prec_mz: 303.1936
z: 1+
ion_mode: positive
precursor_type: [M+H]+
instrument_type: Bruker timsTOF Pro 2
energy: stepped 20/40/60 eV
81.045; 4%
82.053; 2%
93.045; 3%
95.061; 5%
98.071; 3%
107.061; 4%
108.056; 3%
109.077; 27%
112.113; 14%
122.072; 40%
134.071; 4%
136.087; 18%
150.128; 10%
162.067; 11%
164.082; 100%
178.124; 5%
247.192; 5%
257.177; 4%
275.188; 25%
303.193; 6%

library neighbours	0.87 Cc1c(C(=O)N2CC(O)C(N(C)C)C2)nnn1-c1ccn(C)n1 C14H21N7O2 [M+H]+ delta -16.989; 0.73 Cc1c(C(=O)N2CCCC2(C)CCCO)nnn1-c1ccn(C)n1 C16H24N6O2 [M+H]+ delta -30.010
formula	C15H22N6O
smiles	Cc1c(C(=O)N2CC(C)(C)CC2C)nnn1-c1ccn(C)n1
